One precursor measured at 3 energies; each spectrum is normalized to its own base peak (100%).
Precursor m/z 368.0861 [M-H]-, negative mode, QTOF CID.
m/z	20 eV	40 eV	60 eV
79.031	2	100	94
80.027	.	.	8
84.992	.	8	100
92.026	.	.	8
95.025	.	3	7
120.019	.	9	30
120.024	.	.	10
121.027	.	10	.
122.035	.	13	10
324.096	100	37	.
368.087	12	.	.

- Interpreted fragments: 324.096 C15H13F3N3O2-; 122.035 C5H4N3O-; 120.019 C5H2N3O-
- Which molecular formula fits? C16H14F3N3O4
- Suggested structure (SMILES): CC(C)(NC(=O)c1cnc(C(=O)O)cn1)c1ccc(OC(F)(F)F)cc1
